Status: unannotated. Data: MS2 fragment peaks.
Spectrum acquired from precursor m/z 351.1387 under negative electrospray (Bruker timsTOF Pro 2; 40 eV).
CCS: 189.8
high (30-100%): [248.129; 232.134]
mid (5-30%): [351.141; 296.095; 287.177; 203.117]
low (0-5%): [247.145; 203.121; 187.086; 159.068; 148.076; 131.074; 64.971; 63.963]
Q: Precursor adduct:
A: [M-H]-
Q: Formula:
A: C17H24N2O4S
Q: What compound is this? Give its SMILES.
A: CCN(CC1CCCO1)C(=O)c1ccc(S(=O)(=O)NC2CC2)cc1
